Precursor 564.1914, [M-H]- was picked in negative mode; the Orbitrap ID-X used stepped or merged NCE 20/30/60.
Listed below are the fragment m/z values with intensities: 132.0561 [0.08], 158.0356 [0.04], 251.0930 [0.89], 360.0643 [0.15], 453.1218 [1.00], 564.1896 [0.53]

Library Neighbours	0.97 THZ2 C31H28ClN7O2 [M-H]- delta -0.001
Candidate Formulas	C36H30ClF2NO (+0.5 ppm), C31H28ClN7O2 (-1.1 ppm), C28H37ClNO7P (-1.7 ppm), C32H23N9O2 (+2.1 ppm), C15H30ClF6N9O5 (+4.3 ppm); 258 CHNOPSFCl formulas within 5 ppm
Formula	C31H28ClN7O2
Fragments	453.1218 C25H18ClN6O-
Groups	amide; tertiary amine; aniline nitrogen; benzene ring; indole; pyrimidine; aryl chloride
Name	THZ1
Smiles	N(c1cccc(NC(=O)c2ccc(NC(=O)C=CCN(C)C)cc2)c1)c1ncc(Cl)c(-c2c[nH]c3ccccc23)n1
